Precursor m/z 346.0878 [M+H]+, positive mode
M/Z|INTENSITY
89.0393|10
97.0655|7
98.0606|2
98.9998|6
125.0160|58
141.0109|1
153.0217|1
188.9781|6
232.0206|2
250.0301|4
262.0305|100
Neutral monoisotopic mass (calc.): 345.0802. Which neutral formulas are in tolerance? C15H20ClNO4S (+1.1 ppm), C11H18F2NO7P (+4.7 ppm), C13H23Cl2FNO2P (-6.4 ppm); 90 CHNOPSFCl formulas within 10 ppm. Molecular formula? C15H20ClNO4S. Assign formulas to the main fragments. 262.0305 C10H13ClNO3S+; 125.0160 C7H6Cl+; 89.0393 C7H5+. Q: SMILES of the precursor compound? Cc1cccc(Cl)c1S(=O)(=O)N1CCOC2(CCCOC2)C1. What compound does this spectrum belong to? 4-(2-chloro-6-methylbenzenesulfonyl)-1,8-dioxa-4-azaspiro[5.5]undecane. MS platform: Bruker timsTOF Pro 2. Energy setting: stepped 20/40/60 eV. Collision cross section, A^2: 166.4.
